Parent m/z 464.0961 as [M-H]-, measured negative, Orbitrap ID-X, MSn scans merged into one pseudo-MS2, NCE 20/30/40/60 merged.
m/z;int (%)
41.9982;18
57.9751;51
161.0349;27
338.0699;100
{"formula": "C23H20ClN5O2S", "fragments": "338.0699 C18H13ClN3O2-; 161.0349 C8H5N2O2-; 41.9982 CNO-", "rdbe": "16", "name": "N-(3-{[2-(5-CHLORO-1H-INDOL-3-YL)ETHYL]CARBAMOYL}PHENYL)-5-CYCLOPROPYL-1,3,4-THIADIAZOLE-2-CARBOXAMIDE", "smiles": "O=C(NCCc1c[nH]c2ccc(Cl)cc12)c1cccc(NC(=O)c2nnc(C3CC3)s2)c1"}
